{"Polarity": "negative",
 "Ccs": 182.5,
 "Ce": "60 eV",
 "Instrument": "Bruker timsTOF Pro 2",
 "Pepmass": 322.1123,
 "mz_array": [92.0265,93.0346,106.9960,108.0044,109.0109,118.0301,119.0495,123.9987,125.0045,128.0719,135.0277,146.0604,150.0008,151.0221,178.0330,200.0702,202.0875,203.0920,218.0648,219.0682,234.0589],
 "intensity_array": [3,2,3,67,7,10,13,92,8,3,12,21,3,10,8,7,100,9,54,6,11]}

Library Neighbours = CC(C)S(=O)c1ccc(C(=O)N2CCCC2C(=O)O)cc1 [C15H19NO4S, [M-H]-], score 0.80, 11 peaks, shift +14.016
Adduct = [M-H]-
Formula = C16H21NO4S
Fragments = 218.0648 C12H12NOS-; 202.0875 C12H12NO2-; 146.0604 C9H8NO-; 123.9987 C6H4OS-; 108.0044 C6H4S-
Smiles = CC(C)S(=O)c1ccc(C(=O)N2CCCCC2C(=O)O)cc1
